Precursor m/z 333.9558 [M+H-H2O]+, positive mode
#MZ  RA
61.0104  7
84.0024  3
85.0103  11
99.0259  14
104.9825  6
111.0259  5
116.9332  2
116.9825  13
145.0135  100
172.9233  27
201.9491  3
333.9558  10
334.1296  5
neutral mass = 350.9598
formula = C11H14BrNO3S2
fragments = 172.9233 C5H2BrO2+, 145.0135 C6H9S2+, 99.0259 C5H7S+
rdbe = 5
name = 5-Bromo-N-[(6-hydroxy-1,4-dithiepan-6-yl)methyl]furan-2-carboxamide
smiles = O=C(NCC1(O)CSCCSC1)c1ccc(Br)o1
instrument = Orbitrap ID-X
collision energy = merged NCE 20/30/60
